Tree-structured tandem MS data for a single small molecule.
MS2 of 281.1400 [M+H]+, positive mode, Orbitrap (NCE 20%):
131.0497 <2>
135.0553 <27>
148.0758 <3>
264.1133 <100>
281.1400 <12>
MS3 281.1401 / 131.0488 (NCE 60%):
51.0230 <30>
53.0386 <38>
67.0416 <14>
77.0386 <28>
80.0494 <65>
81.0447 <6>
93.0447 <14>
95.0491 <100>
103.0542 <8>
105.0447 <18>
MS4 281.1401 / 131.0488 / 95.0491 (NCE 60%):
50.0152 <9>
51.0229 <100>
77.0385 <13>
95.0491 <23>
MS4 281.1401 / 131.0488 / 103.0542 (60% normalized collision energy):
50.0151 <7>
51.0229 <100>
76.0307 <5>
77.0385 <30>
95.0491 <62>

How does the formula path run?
C16H17N4O+, minus C7H10N4 gives C9H7O+, minus C3 gives C6H7O+
C16H17N4O+, minus C7H10N4 gives C9H7O+, minus CO gives C8H7+
1. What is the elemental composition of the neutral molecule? C16H16N4O
2. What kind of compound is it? Organoheterocyclic compounds > Pyrrolopyridines
3. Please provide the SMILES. c1cc(C(=O)Nc2ccnc3[nH]ccc23)ccc1C(C)N
